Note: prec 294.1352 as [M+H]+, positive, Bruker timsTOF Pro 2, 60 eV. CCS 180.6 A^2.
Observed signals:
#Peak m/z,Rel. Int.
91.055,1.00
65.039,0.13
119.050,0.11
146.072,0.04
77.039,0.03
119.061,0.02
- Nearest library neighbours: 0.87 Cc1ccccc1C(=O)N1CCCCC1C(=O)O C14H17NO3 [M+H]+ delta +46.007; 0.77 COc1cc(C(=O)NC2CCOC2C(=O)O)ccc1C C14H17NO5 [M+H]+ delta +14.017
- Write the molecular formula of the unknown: C16H15N5O
- what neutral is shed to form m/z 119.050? C8H9N5
- Structure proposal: Cc1cccc(C(=O)Nc2cccc(-n3cnnn3)c2C)c1
